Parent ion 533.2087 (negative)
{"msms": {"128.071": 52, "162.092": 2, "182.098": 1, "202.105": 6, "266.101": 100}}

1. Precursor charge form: [2M-H]-
2. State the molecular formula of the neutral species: C11H16F3NO3
3. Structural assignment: FC(F)(F)C(C)CC(=O)N1CCCCC1C(=O)O
4. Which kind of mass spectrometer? Bruker timsTOF Pro 2
5. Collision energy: 20/40/60 eV combined
6. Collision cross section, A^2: 216.0
